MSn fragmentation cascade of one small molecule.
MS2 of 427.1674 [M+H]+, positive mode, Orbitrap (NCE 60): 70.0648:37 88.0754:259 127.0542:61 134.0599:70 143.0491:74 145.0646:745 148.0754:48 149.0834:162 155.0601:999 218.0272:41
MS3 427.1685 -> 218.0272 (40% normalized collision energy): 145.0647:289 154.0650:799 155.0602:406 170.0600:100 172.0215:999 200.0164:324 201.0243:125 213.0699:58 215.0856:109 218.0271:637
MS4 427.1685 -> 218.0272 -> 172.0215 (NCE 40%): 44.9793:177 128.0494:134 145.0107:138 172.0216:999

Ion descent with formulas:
C23H27N2O4S+ -(C12H19NO2)-> C11H8NO2S+ -(CH2O2)-> C10H6NS+
{"formula": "C23H26N2O4S", "smiles": "COc1cccc(C(CNS(=O)(=O)c2cccc3ccccc23)N2CCOCC2)c1"}
